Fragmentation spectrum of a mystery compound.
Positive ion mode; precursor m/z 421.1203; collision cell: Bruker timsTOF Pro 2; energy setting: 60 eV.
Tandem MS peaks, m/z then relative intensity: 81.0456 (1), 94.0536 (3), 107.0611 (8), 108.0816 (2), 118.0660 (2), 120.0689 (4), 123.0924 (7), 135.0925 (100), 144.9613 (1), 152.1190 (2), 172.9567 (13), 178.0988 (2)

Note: [M+H]+ assumed; M = 421.1203 - 1.0073 = 420.1130 Da.
Taking C20H22Cl2N4O2 from the 241 candidates at 10 ppm (+2.5 ppm error, RDBE 11).
With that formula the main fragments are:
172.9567 C7H3Cl2O+, loss of C13H20N4O
135.0925 C8H11N2+, loss of C12H12Cl2N2O2
123.0924 C7H11N2+, loss of C13H12Cl2N2O2
120.0689 C7H8N2+, loss of C13H15Cl2N2O2
107.0611 C6H7N2+, loss of C14H16Cl2N2O2
Portions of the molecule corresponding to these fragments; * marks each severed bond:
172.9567 *C(=O)c1ccc(Cl)c(Cl)c1
135.0925 *Cc1cnc2n1CCCC2
123.0924 *c1cnc2n1CCCC2
120.0689 *c1cnc2n1CCCC2
The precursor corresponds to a C20H22Cl2N4O2 species with structure O=C(NCc1cnc2n1CCCC2)C1CCCN1C(=O)c1ccc(Cl)c(Cl)c1.
